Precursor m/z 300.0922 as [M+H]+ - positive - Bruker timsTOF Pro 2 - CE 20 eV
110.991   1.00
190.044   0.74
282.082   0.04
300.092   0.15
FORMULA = C14H13N5OS
NEUTRAL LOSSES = H2O (water) to 282.082
NAME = N-[3-methyl-1-(6-methylpyridazin-3-yl)-1H-pyrazol-5-yl]thiophene-3-carboxamide
SMILES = Cc1ccc(-n2nc(C)cc2NC(=O)c2ccsc2)nn1
